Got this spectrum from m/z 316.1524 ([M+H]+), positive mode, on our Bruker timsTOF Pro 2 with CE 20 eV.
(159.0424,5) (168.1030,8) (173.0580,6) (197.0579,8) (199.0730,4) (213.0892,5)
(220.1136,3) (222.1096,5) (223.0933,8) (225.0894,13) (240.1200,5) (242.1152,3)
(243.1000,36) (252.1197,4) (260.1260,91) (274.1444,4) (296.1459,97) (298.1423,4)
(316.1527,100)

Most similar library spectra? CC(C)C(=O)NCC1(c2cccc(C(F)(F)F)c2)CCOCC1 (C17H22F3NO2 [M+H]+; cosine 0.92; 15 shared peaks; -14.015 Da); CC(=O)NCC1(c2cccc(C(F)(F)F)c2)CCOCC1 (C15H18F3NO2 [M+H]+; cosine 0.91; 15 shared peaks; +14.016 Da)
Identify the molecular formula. C16H20F3NO2
Formula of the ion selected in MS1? C16H21F3NO2+
What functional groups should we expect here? amide, benzene ring, trifluoromethyl
Can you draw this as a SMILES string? CCC(=O)NCC1(c2cccc(C(F)(F)F)c2)CCOCC1
Record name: N-({4-[3-(trifluoromethyl)phenyl]oxan-4-yl}methyl)propanamide
